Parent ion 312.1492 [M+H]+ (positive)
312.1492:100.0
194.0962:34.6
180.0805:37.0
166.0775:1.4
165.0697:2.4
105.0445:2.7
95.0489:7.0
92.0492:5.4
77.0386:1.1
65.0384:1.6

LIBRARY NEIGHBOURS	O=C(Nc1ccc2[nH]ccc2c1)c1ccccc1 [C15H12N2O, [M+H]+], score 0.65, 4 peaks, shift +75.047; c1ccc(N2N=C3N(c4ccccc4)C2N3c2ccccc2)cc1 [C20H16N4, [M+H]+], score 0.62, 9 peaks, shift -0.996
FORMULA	C21H17N3
SMILES	Cc1cccc(-c2nnc(-c3ccccc3)n2-c2ccccc2)c1
INSTRUMENT	Orbitrap ID-X
COLLISION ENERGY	NCE 20/60 merged
